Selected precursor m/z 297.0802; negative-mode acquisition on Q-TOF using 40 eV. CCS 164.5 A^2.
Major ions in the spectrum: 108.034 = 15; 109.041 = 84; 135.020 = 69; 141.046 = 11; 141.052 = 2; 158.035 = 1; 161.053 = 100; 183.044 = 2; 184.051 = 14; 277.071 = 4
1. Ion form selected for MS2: [M-H]-
2. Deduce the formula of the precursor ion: C15H10FN4O2-
3. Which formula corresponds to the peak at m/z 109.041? C5H5N2O-
4. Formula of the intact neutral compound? C15H11FN4O2
5. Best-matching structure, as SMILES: c1(-c2ccccc2F)n[nH]cc1C(=O)Nc1ccncc1O
